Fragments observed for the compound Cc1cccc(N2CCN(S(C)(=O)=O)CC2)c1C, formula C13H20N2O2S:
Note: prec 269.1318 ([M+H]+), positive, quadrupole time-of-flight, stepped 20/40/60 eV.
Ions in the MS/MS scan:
mz = np.array([79.0542,105.0700,118.0651,132.0810,133.0884,148.1125,190.1469,269.1324])
rel = np.array([3,7,3,11,7,100,14,42])
